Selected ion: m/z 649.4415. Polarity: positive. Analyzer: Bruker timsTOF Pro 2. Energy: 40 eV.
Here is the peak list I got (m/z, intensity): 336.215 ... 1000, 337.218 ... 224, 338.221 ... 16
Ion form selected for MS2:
[2M+Na]+
Formula:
C17H31NO4
Which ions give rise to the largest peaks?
336.215 C17H31NNaO4+
